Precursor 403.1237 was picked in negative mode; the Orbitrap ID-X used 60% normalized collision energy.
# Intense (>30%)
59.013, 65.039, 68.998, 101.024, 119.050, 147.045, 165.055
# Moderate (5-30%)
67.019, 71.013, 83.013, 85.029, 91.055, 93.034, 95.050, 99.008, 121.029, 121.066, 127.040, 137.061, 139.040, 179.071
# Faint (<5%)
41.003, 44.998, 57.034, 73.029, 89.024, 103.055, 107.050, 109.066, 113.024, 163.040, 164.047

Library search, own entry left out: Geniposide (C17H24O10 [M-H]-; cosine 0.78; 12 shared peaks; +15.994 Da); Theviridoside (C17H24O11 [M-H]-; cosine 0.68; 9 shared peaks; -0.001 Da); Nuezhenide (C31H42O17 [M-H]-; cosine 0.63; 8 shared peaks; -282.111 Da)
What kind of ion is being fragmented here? [M-H]-
Formulas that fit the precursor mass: C17H24O11 (-2.2 ppm), C19H24ClF3N2S (+2.2 ppm), C11H22F2N6O6S (+5.0 ppm); 85 CHNOPSFCl formulas within 5 ppm
Formula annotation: C17H24O11
Class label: Prenol lipids / Terpene glycosides
SMILES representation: COC(=O)C1=COC(OC2OC(CO)C(O)C(O)C2O)C2C(C(=O)O)CCC12
Q: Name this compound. 11-Methylforsythide
Known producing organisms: Forsythia europaea
